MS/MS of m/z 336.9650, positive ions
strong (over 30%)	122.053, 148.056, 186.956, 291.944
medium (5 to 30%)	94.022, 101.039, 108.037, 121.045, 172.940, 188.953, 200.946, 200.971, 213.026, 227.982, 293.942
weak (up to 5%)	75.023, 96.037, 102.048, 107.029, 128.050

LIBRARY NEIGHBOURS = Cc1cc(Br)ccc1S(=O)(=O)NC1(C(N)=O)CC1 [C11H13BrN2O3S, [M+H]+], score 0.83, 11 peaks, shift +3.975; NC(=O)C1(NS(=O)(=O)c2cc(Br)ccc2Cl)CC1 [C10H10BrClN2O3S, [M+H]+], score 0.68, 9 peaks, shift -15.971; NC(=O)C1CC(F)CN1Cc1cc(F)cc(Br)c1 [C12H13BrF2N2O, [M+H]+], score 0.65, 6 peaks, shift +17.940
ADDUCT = [M+H]+
FORMULA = C10H10BrFN2O3S
FRAGMENTS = 291.944 C9H8BrFNO2S+; 172.940 C6H3BrF+; 94.022 C6H3F+
RDBE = 6
SMILES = NC(=O)C1(NS(=O)(=O)c2cc(F)ccc2Br)CC1
INSTRUMENT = Bruker timsTOF Pro 2
COLLISION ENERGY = stepped 20/40/60 eV
CCS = 159.1
